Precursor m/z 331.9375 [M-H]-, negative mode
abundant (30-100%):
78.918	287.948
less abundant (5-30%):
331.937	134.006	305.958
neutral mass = 332.9459
formula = C14H8BrNO2S
fragments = 287.948 C13H7BrNS-; 134.006 C7H4NS-; 78.918 Br-
diagnostic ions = 78.918 = bromide
class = Organoheterocyclic compounds / Benzothiazoles
smiles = O=C(O)c1ccc2nc(-c3ccccc3Br)sc2c1
instrument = Orbitrap ID-X
collision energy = NCE 20%
